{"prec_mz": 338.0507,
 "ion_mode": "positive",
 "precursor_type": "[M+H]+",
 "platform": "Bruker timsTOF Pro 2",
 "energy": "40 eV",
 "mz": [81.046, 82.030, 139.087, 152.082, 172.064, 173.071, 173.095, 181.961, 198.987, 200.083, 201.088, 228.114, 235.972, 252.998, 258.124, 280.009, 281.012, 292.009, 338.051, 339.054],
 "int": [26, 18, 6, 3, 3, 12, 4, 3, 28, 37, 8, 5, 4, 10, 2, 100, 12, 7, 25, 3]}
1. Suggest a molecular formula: C14H16BrN3O2
2. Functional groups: alcohol, aniline nitrogen, benzene ring, pyrimidine, aryl bromide
3. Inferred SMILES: CC(CO)N(C)c1cc(Oc2ccccc2Br)ncn1
4. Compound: (2R)-2-{[6-(2-bromophenoxy)pyrimidin-4-yl](methyl)amino}propan-1-ol
